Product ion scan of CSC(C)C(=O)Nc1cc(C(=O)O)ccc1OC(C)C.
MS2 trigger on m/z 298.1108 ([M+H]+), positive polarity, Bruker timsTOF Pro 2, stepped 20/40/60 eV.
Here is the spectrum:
>30%: m/z 75.027 136.040
5-30%: m/z 80.050 108.045 154.051 178.087
<5%: m/z 196.098 256.065
